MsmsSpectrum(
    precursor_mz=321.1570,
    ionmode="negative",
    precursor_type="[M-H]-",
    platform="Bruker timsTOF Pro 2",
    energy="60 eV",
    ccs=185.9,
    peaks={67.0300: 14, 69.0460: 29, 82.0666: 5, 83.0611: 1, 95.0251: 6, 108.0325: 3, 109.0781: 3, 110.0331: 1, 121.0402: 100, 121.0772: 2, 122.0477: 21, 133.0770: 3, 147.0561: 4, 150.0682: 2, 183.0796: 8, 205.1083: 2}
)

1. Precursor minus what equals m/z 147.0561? C7H14N2O3
2. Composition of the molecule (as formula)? C15H22N4O4
3. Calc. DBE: 7
4. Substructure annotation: carboxylic acid, tertiary amine, piperazine
5. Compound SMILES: O=C(O)C1(N2CCN(Cc3nc(C4CC4)no3)CC2)CCOC1
